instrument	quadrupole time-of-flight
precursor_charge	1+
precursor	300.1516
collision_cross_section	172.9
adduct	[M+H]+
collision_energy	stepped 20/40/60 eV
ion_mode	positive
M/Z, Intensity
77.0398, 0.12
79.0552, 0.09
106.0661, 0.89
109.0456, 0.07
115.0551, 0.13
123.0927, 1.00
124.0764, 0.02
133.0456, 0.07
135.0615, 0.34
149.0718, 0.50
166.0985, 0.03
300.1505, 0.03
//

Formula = C17H18FN3O
Groups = urea, benzene ring, pyridine, aryl fluoride
Smiles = Cc1ccnc(CNC(=O)NC2CCc3ccc(F)cc32)c1
